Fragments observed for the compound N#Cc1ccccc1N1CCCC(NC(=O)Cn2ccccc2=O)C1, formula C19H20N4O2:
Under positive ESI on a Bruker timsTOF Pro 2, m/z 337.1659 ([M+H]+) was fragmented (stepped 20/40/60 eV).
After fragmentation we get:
- +++ >30%: 136.040 [C7H6NO2+] 108.045 [C6H6NO+] 80.050 [C5H6N+]
- ++ 5-30%: 202.134 [C12H16N3+] 185.108 [C12H13N2+]
- + <5%: 78.035 [C5H4N+]
CCS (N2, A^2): 177.4
